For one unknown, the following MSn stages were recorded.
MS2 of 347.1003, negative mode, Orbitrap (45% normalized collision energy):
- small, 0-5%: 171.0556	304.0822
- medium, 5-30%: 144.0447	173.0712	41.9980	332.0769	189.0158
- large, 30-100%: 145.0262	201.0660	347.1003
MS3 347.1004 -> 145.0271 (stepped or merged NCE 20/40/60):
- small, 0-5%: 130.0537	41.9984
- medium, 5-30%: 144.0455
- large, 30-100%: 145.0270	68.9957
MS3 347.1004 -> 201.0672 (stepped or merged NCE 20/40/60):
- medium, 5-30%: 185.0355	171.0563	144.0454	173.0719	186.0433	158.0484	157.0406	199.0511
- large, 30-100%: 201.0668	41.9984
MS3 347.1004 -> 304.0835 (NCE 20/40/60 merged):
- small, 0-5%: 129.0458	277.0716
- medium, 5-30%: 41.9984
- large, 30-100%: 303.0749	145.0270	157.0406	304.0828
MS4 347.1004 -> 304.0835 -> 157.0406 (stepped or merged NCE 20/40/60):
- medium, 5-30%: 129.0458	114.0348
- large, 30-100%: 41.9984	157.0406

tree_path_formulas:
C18H14F3N2O2- -(C11H10N2O2)-> C7H4F3-
C18H14F3N2O2- -(C7H5F3)-> C11H9N2O2-
C18H14F3N2O2- -(C2H3O)-> C16H11F3N2O- -(C7H6F3)-> C9H5N2O-
{"adduct": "[M-H]-", "formula": "C18H15F3N2O2", "name": "N-(1-methyl-2-oxo-1,2,3,4-tetrahydroquinolin-6-yl)-4-(trifluoromethyl)benzamide", "smiles": "CN1C(=O)CCc2cc(NC(=O)c3ccc(C(F)(F)F)cc3)ccc21"}
